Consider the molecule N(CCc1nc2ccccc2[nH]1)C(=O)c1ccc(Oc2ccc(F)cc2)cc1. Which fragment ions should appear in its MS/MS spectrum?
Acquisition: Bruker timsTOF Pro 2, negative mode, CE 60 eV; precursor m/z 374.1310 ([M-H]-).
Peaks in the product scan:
s (over 30%) at m/z 130.054, 131.062 [C8H7N2-].
m (5 to 30%) at m/z 143.062 [C9H7N2-].
w (up to 5%) at m/z 111.026 [C6H4FO-].
CCS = 198.1
